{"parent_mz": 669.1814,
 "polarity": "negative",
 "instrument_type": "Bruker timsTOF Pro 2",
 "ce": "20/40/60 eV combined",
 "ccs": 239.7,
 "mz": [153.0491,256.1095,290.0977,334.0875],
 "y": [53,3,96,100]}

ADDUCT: [2M-H]-
FORMULA: C15H17N3O4S
FRAGMENTS: 153.0491 C7H9N2S-
SMILES: Cc1noc(C)c1CC(=O)N1CCCC1c1nc(C(=O)O)cs1
NAME: 2-{1-[2-(3,5-dimethyl-1,2-oxazol-4-yl)acetyl]pyrrolidin-2-yl}-1,3-thiazole-4-carboxylic acid
